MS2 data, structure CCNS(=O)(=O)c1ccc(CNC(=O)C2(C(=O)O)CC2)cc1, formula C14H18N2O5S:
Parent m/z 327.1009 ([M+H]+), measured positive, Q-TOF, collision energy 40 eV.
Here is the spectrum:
```
* 172.040 -> 3 "C10H6NO2+"
* 134.097 -> 100
* 119.074 -> 5
* 113.024 -> 3 "C5H5O3+"
* 107.050 -> 3
* 106.066 -> 12 "C7H8N+"
```
CCS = 183.4
